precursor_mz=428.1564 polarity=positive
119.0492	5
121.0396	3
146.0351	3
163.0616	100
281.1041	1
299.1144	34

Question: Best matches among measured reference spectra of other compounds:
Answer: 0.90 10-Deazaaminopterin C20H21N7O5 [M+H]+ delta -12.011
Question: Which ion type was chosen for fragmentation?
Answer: [M+H]+
Question: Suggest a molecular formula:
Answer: C20H21N5O6
Question: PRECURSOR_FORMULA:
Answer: C20H22N5O6+
Question: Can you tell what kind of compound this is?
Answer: Amino acids, peptides, and analogues
Question: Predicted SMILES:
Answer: Nc1nc(=O)c2c(CCc3ccc(C(=O)NC(CCC(=O)O)C(=O)O)cc3)c[nH]c2[nH]1
Question: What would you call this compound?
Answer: (2S)-2-[[4-[2-(4-hydroxy-2-imino-1,7-dihydropyrrolo[2,3-d]pyrimidin-5-yl)ethyl]benzoyl]amino]pentanedioic acid
Question: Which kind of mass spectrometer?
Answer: Orbitrap ID-X
Question: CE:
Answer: merged NCE 20/30/60
